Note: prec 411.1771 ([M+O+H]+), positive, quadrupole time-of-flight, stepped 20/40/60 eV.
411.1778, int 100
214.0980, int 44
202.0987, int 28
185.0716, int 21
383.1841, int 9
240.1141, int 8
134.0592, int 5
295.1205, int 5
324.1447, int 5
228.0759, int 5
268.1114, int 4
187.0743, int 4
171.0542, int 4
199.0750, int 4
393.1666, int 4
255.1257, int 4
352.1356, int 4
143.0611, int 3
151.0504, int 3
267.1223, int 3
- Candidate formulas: C20H22N6O3 (-1.1 ppm), C14H23N10O2P (+1.5 ppm), C17H31FN2O3S2 (-2.8 ppm); 109 CHNOPSFCl formulas within 10 ppm
- What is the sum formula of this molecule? C20H22N6O3
- Annotate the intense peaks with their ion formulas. 214.0980 C12H12N3O+, 202.0987 C11H12N3O+, 185.0716 C11H9N2O+
- Which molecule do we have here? N-{1-[2-(4-methoxyphenyl)pyrimidin-4-yl]-3-(3-methyl-1,2,4-oxadiazol-5-yl)pyrrolidin-3-yl}acetamide
- Translate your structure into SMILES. COc1ccc(-c2nccc(N3CCC(NC(C)=O)(c4nc(C)no4)C3)n2)cc1
